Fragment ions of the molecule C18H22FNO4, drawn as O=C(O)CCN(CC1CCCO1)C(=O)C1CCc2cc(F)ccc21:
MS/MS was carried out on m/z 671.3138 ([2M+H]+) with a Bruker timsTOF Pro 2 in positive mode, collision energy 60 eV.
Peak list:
174.113   100, 114.091   21, 156.103   6, 70.066   5, 218.116   3, 83.029   3
Collision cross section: 239.1
